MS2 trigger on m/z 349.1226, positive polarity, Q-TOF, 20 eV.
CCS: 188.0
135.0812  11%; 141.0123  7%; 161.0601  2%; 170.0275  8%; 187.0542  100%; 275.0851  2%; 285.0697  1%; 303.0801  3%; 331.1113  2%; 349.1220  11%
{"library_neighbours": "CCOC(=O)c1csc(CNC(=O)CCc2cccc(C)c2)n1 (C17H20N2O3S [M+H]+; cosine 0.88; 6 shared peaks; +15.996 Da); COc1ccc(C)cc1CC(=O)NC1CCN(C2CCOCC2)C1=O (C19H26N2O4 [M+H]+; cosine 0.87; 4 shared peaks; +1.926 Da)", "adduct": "[M+H]+", "candidate_formulas": "C13H23ClF2O6 (+0.6 ppm), C16H25ClO4S (-2.5 ppm), C17H20N2O4S (+2.7 ppm); 95 CHNOPSFCl formulas within 10 ppm", "formula": "C17H20N2O4S", "fragments": "170.0275 C7H8NO2S+; 141.0123 C5H5N2OS+; 135.0812 C9H11O+", "rdbe": "9", "smiles": "CCOC(=O)c1csc(CNC(=O)Cc2ccc(C)c(OC)c2)n1"}
